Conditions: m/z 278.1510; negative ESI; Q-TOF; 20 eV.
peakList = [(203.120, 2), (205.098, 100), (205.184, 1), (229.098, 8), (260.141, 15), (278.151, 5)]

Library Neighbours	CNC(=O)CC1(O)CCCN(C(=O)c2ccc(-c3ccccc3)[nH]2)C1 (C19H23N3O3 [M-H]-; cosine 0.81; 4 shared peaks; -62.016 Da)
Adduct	[M-H]-
Formula	C14H21N3O3
Fragments	260.141 C14H18N3O2-; 229.098 C13H13N2O2-; 205.098 C11H13N2O2-
Rdbe	6
Groups	amide, alcohol, piperidine
Smiles	CNC(=O)CC1(O)CCCN(C(=O)c2[nH]ccc2C)C1
